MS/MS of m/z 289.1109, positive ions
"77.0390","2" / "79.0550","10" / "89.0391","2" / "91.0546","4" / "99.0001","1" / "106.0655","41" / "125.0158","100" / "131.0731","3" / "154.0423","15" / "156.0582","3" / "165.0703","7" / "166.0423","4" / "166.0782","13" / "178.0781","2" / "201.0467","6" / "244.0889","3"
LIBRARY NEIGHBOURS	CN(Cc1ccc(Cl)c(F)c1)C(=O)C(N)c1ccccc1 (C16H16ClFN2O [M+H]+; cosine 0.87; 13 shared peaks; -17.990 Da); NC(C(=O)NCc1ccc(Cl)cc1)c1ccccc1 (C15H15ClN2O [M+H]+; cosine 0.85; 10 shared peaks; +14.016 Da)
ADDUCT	[M+H]+
CANDIDATE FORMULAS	C11H14F2N4O3 (+0.8 ppm), C13H20O5S (+1.7 ppm), C16H17ClN2O (+2.4 ppm), C9H19F2N2O4P (-5.0 ppm), C17H12N4O (+8.7 ppm); 38 CHNOPSFCl formulas within 10 ppm
FORMULA	C16H17ClN2O
NEUTRAL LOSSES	CH3NO (formamide (or NH3 + CO)) to 244.0889
GROUPS	amide, primary amine, benzene ring, aryl chloride
SMILES	CN(Cc1ccccc1Cl)C(=O)C(N)c1ccccc1
INSTRUMENT	Bruker timsTOF Pro 2
COLLISION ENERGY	40 eV
CCS	165.7
